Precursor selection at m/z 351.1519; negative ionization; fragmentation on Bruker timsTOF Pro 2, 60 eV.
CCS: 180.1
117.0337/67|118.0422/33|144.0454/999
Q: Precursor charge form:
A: [M-H]-
Q: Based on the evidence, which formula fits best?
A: C21H21FN2O2
Q: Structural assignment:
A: COc1ccc2[nH]cc(CC(=O)NCC3(c4ccccc4F)CC3)c2c1
